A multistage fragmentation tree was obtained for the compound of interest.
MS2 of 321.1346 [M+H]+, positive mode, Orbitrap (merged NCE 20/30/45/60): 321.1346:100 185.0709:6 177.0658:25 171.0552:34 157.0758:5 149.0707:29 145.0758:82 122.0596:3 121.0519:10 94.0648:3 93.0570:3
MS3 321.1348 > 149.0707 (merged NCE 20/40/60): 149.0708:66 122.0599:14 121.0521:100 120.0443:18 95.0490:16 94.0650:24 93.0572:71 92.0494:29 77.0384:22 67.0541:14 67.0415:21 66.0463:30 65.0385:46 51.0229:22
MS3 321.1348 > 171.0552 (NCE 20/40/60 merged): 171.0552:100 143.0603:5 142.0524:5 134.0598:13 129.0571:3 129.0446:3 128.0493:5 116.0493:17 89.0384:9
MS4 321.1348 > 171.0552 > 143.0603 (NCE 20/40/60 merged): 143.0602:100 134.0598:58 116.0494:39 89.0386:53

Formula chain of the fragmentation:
C18H17N4O2+ -(C10H8N2O)-> C8H9N2O+
C18H17N4O2+ -(C8H10N2O)-> C10H7N2O+ -(CO)-> C9H7N2+
FORMULA	C18H16N4O2
SMILES	O=C(Cn1nc(C2CC2)ccc1=O)Nc1cccc2ncccc12
